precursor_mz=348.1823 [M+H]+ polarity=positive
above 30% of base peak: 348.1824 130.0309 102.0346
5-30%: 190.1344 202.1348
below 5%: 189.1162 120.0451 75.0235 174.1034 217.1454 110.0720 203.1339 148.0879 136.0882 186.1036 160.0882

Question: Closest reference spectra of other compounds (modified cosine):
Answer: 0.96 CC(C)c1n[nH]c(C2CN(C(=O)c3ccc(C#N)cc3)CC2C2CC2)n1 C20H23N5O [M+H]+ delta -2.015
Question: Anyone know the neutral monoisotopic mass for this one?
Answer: 347.1746
Question: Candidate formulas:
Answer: C20H21N5O (+1.2 ppm), C10H27FN5O5P (+4.7 ppm), C17H27F2NO2S (+5.7 ppm); 40 CHNOPSFCl formulas within 10 ppm
Question: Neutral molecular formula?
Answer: C20H21N5O
Question: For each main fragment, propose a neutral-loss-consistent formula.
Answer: 190.1344 C11H16N3+, 130.0309 C8H4NO+, 102.0346 C7H4N+
Question: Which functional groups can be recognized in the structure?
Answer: amide, nitrile, benzene ring, pyrrolidine
Question: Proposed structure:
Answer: N#Cc1ccc(C(=O)N2CC(c3nc(C4CC4)n[nH]3)C(C3CC3)C2)cc1
Question: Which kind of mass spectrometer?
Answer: Bruker timsTOF Pro 2
Question: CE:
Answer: 20/40/60 eV combined
Question: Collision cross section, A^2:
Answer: 190.1
